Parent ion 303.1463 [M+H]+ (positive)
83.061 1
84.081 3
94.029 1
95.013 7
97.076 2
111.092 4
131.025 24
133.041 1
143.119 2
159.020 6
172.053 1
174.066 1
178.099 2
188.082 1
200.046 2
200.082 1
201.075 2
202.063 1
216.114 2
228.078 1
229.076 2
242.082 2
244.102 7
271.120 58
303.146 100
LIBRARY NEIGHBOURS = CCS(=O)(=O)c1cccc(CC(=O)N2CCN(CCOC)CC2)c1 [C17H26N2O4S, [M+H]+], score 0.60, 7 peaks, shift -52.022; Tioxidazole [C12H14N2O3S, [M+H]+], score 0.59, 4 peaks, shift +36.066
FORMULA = C15H18N4O3
FRAGMENTS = 271.120 C14H15N4O2+; 159.020 C8H3N2O2+; 131.025 C7H3N2O+; 111.092 C6H11N2+
NAME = 2-(furan-2-yl)-5-[4-(2-methoxyethyl)piperazin-1-yl]-1,3-oxazole-4-carbonitrile
SMILES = COCCN1CCN(c2oc(-c3ccco3)nc2C#N)CC1
INSTRUMENT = Bruker timsTOF Pro 2
COLLISION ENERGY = 20/40/60 eV combined
CCS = 177.5
